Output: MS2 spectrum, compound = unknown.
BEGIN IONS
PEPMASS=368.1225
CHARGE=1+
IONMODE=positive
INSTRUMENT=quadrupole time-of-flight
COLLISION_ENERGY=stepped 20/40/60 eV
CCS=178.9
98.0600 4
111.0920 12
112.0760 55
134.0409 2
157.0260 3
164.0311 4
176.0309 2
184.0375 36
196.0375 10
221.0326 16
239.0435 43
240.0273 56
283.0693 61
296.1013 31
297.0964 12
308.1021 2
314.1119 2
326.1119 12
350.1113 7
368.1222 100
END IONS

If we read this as [M+H]+, the neutral should be 368.1225 - 1.0073 = 367.1152 Da.
104 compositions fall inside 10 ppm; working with C17H16F3N3O3 (+2.3 ppm; RDBE 10).
Assign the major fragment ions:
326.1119 C15H15F3N3O2+, loss of C2H2O
296.1013 C14H13F3N3O+, loss of C3H4O2
283.0693 C13H10F3N2O2+, loss of C4H7NO
240.0273 C11H5F3NO2+, loss of C6H12N2O
239.0435 C11H6F3N2O+, loss of C6H11NO2
221.0326 C11H4F3N2+, loss of C6H13NO3
184.0375 C9H5F3N+, loss of C8H12N2O3
112.0760 C6H10NO+, loss of C11H7F3N2O2
111.0920 C6H11N2+, loss of C11H6F3NO3
Substructures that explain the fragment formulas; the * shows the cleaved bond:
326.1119 *CN(CCN(*)C)C(=O)c1cc2ccc(C(F)(F)F)cc2[nH]c1=O
240.0273 *C(=O)c1cc2ccc(C(F)(F)F)cc2[nH]c1=O
112.0760 *CCC(=O)N(C)CC*
Output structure CN1CCN(C(=O)c2cc3ccc(C(F)(F)F)cc3[nH]c2=O)CCC1=O, formula C17H16F3N3O3.
